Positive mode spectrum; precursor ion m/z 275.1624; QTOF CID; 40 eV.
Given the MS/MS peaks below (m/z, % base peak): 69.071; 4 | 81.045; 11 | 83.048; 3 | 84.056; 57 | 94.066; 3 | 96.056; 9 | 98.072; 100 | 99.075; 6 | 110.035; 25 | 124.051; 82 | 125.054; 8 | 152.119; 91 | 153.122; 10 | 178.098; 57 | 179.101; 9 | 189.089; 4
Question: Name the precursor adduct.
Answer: [M+H]+
Question: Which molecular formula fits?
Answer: C13H18N6O
Question: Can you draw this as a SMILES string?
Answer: Cn1ccc(NC(=O)Nc2cc(C3CCCC3)[nH]n2)n1
